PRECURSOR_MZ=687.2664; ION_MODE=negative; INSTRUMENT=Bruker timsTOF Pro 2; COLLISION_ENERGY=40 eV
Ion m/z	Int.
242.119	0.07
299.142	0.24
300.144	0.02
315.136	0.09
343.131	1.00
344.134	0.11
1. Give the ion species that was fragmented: [2M-H]-
2. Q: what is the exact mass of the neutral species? 344.1372
3. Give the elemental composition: C18H20N2O5
4. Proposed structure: CNC(=O)C1CCC(C(=O)O)N(C(=O)c2coc3c(C)cccc23)C1
